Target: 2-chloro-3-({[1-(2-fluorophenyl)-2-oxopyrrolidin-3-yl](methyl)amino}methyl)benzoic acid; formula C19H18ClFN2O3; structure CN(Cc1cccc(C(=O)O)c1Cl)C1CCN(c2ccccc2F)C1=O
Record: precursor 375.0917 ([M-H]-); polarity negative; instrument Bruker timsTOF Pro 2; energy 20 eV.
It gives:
[111.047,2%]
[125.016,100%] <C7H6Cl->
[205.079,6%]
[280.102,2%]
[331.101,6%] <C18H17ClFN2O->
